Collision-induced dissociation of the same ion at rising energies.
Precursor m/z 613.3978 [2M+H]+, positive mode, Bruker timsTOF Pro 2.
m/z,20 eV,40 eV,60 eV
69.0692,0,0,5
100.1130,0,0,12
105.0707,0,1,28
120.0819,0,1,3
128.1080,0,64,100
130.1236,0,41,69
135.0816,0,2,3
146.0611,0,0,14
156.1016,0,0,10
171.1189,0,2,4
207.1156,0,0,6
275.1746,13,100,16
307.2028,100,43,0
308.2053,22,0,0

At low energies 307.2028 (C17H27N2O3+) dominates the spectrum; 128.1080 (C7H14NO+) does so at high energies.
Fragmentation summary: 307.2028 C17H27N2O3+; 275.1746 C16H23N2O2+; 156.1016 C8H14NO2+; 146.0611 C9H8NO+; 130.1236 C7H16NO+; 128.1080 C7H14NO+; 105.0707 C8H9+; 100.1130 C6H14N+
MolecularFormula: C17H26N2O3
Deduced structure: CCC1(C)CN(C(=O)NCc2cccc(COC)c2)CCO1
